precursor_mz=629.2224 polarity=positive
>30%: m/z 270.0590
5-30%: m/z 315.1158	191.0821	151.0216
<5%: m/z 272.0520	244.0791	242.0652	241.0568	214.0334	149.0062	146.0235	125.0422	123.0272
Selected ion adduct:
[2M+H]+
So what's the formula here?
C17H18N2O2S
Q: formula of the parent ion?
C34H37N4O4S2+
Moieties:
amide; benzene ring; thiophene
Predicted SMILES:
CCNC(=O)c1cccc(NC(=O)c2cc3c(s2)CCC3)c1
Which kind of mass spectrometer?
Bruker timsTOF Pro 2
Energy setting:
60 eV
CCS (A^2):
249.6
